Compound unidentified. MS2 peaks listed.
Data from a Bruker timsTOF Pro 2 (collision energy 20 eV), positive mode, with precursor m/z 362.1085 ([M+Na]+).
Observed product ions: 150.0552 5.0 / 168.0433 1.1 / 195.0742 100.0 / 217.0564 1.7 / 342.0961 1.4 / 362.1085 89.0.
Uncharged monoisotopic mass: 339.1195. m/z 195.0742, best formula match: C7H10F3N2O+. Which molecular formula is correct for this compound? C16H16F3N3O2. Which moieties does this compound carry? amide, tertiary amine, benzene ring, pyrrolidine, trifluoromethyl. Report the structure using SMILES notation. NC(=O)C1CN(Cc2cc(-c3ccccc3)on2)CC1C(F)(F)F. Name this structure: (3S,4S)-1-[(5-phenyl-1,2-oxazol-3-yl)methyl]-4-(trifluoromethyl)pyrrolidine-3-carboxamide.
